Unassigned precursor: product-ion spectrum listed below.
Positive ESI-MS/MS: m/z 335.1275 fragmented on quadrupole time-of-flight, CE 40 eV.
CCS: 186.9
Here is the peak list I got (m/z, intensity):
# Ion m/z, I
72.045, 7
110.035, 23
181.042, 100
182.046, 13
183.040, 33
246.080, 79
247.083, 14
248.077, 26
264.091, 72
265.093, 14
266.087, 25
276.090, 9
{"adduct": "[M+H]+", "formula": "C16H19ClN4O2", "smiles": "CC(C)c1ccc(C(=O)Nc2ccn(CCC(N)=O)n2)cc1Cl"}
